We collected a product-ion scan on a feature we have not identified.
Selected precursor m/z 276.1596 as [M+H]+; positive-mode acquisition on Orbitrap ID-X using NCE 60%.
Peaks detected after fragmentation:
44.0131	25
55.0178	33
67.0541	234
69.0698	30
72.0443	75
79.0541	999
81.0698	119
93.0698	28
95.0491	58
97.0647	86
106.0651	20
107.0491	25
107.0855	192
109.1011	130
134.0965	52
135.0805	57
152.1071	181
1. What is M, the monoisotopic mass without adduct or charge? 275.1521
2. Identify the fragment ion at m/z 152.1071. C9H14NO+
3. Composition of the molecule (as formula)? C16H21NO3
4. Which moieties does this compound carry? carboxylic acid, amide
5. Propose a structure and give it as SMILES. C12C=CC(CC1)CC2C(=O)NC1C=CCC(C(=O)O)C1
